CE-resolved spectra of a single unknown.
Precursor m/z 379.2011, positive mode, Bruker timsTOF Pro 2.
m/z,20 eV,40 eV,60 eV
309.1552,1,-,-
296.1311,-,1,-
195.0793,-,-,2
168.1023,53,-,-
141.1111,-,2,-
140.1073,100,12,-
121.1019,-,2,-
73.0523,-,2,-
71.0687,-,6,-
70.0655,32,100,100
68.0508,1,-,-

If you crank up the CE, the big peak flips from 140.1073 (C8H14NO+) to 70.0655 (C4H8N+).
Ion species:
[M+H]+
Propose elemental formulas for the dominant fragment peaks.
168.1023 C9H14NO2+; 140.1073 C8H14NO+; 70.0655 C4H8N+
Formula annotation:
C23H26N2O3
2D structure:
CCCC(=O)N1CCCC1C(=O)Nc1cccc(-c2ccc3c(c2)CCO3)c1
Compound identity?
1-butanoyl-N-[3-(2,3-dihydro-1-benzofuran-5-yl)phenyl]pyrrolidine-2-carboxamide
